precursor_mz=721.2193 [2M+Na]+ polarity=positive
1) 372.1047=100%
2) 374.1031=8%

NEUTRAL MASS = 349.1148
FORMULA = C18H20FNO3S
RDBE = 9
INSTRUMENT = Bruker timsTOF Pro 2
COLLISION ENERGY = 20 eV
CCS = 262.0
